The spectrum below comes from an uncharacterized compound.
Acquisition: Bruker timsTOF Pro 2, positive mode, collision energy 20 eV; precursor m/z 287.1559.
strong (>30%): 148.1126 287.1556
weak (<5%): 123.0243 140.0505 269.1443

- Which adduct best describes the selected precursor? [M+H]+
- Annotate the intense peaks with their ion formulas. 148.1126 C10H14N+
- Peak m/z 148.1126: C10H14N+
- Proposed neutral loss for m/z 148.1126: C7H6FNO
- Which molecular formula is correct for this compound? C17H19FN2O
- What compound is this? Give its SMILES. Cc1cccnc1C(NC(=O)c1ccccc1F)C(C)C
- What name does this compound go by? 2-fluoro-N-[2-methyl-1-(3-methylpyridin-2-yl)propyl]benzamide
